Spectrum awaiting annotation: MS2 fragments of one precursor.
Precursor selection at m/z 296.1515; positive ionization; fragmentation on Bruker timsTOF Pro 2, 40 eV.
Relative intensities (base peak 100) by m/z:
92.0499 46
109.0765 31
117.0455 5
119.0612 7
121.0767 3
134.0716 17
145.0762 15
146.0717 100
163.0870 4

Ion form [M+H]+; neutral M computed as 296.1515 - 1.0073 = 295.1442.
Exam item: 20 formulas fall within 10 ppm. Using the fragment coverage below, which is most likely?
C13H18FN5O2 -0.8 ppm, 100%
C14H22N3O2P -2.5 ppm, 100%
C16H17N5O +3.1 ppm, 100%
Tied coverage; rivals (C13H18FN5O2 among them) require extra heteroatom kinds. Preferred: C16H17N5O, +3.1 ppm, RDBE 11.
Annotated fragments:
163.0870 C9H11N2O+, loss of C7H7N3
146.0717 C8H8N3+, loss of C8H10N2O
145.0762 C9H9N2+, loss of C7H9N3O
134.0716 C7H8N3+, loss of C9H10N2O
121.0767 C7H9N2+, loss of C9H9N3O
119.0612 C7H7N2+, loss of C9H11N3O
117.0455 C7H5N2+, loss of C9H13N3O
109.0765 C6H9N2+, loss of C10H9N3O
92.0499 C6H6N+, loss of C10H12N4O
Interpreted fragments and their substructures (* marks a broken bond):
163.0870 *CCC(=O)NCc1ccccn1
146.0717 *CNc1nc(C)ccc1C#N
134.0716 *Nc1nc(C)ccc1C#N
121.0767 *CNc1nc(C)ccc1*
Identity: 3-[(3-cyano-6-methylpyridin-2-yl)amino]-N-[(pyridin-2-yl)methyl]propanamide, C16H17N5O, structure Cc1ccc(C#N)c(NCCC(=O)NCc2ccccn2)n1.
